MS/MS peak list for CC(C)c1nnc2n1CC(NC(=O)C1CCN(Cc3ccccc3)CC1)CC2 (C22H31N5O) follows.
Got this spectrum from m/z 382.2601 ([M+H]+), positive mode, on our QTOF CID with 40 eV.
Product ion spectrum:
91.055 100 C7H7+
164.119 15 C9H14N3+
174.128 8 C12H16N+
181.145 4 C9H17N4+
182.130 12
200.131 9 C13H16N2+
202.123 46 C13H16NO+
290.198 6 C15H24N5O+
291.204 5 C15H25N5O+
382.262 18 C22H32N5O+
CCS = 191.3
